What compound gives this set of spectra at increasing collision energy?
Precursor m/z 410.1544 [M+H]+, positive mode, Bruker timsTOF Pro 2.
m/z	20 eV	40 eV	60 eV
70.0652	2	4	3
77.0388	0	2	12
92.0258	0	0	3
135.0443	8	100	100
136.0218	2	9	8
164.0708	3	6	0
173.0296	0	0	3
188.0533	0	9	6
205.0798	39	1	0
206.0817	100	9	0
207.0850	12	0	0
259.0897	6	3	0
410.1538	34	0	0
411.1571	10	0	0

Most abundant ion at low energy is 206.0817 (C11H12NO3+); at high energy it is 135.0443 (C8H7O2+).
formula	C22H23N3O3S
smiles	COc1ccccc1C(=O)NCCC(=O)N1CCCC1c1nc2ccccc2s1
